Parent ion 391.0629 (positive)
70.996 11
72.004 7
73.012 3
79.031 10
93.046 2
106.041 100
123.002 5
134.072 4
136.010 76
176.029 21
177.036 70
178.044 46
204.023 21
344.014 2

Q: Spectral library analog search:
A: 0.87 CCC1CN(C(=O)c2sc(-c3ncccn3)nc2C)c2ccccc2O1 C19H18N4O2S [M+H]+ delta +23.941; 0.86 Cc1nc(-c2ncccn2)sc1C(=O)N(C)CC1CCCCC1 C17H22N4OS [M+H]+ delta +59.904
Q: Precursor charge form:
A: [M+H]+
Q: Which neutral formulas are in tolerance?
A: C17H15ClN4O3S (+0.7 ppm), C19H16Cl2F4 (-2.3 ppm), C14H14Cl2F2N6O (-4.6 ppm); 219 CHNOPSFCl formulas within 10 ppm
Q: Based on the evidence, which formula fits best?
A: C17H15ClN4O3S
Q: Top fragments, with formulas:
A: 204.023 C9H6N3OS+, 178.044 C8H8N3S+
Q: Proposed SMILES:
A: COc1cc(OC)c(NC(=O)c2sc(-c3ncccn3)nc2C)cc1Cl
Q: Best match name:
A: N-(5-chloro-2,4-dimethoxyphenyl)-4-methyl-2-(pyrimidin-2-yl)-1,3-thiazole-5-carboxamide
Q: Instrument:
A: Bruker timsTOF Pro 2
Q: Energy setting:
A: 60 eV
Q: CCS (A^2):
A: 190.4
